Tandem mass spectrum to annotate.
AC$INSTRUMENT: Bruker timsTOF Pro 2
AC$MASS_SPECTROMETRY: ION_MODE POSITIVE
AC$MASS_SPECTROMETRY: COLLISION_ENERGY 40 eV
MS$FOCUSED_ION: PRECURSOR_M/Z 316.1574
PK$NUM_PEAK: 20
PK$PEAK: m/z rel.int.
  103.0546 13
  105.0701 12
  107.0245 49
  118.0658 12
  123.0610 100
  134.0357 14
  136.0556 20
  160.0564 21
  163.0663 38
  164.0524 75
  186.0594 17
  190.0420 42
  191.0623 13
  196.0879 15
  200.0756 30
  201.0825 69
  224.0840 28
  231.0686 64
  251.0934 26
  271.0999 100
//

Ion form [M+H]+; neutral M computed as 316.1574 - 1.0073 = 315.1501.
Only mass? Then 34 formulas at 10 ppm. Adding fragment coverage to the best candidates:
C13H19F2N5O2 -1.8 ppm, 67%
C16H18FN5O +1.9 ppm, 97%
C14H23FN3O2P -3.4 ppm, 72%
C11H21N7O2S +7.6 ppm, 73%
Fragment-based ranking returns C16H18FN5O; error = +1.9 ppm, RDBE = 10.
Annotated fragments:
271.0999 C14H12FN4O+, loss of dimethylamine or ethylamine (C2H7N)
251.0934 C14H11N4O+, loss of C2H8FN
224.0840 C13H10N3O+, loss of C3H9FN2
163.0663 C9H8FN2+, loss of C7H11N3O
136.0556 C8H7FN+, loss of C8H12N4O
134.0357 C6H4N3O+, loss of C10H15FN2
123.0610 C8H8F+, loss of C8H11N5O
105.0701 C8H9+, loss of C8H10FN5O
103.0546 C8H7+, loss of C8H12FN5O
Parts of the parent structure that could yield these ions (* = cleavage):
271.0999 *Cc1cc(CNc2ncnc3onc(C)c23)ccc1F
251.0934 *Cc1cc(CNc2ncnc3onc(C)c23)ccc1*
134.0357 *c1ncnc2onc(C)c12
123.0610 *Cc1ccc(F)c(C*)c1
Identity: N-({3-[(dimethylamino)methyl]-4-fluorophenyl}methyl)-3-methyl-[1,2]oxazolo[5,4-d]pyrimidin-4-amine, C16H18FN5O, structure c12c(C)noc1ncnc2NCc1ccc(F)c(CN(C)C)c1.
